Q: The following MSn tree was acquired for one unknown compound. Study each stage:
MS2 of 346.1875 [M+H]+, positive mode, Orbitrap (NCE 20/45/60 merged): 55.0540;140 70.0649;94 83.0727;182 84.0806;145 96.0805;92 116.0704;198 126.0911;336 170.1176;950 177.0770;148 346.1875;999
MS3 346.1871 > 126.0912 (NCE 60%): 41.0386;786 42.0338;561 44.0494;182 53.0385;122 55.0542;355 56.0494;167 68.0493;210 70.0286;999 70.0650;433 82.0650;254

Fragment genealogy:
C17H24N5O3+ -(C10H12N4O2)-> C7H12NO+
{"formula": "C17H23N5O3", "smiles": "Cn1cc(-c2cnc(OC3CCN(C4COCC4O)CC3)nc2)cn1"}
